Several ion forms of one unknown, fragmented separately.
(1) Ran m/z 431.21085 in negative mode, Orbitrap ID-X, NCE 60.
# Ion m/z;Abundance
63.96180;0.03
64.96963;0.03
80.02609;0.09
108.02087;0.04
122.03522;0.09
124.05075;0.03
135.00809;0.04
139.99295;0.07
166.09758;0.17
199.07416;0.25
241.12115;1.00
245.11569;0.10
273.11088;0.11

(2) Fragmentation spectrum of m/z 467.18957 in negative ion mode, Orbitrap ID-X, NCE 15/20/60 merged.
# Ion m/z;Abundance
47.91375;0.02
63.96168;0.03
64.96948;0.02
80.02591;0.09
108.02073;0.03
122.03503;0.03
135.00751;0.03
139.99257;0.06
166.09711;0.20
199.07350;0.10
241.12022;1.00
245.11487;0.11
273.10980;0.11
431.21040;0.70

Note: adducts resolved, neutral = 432.2181 from 431.21085 as [M-H]-, 432.2202 from 467.18957 as [M+Cl]-.
FORMULA	C22H32N4O3S
FRAGMENTS	from the [M-H]- precursor, 199.07416 C11H9N3O-; 166.09758 C8H12N3O-; 122.03522 C5H4N3O-; 63.96180 O2S-
SMILES	CCN(C1CCCCC1)S(=O)(=O)c1ccc(C(=O)Nc2cc(C)nn2C(C)C)cc1
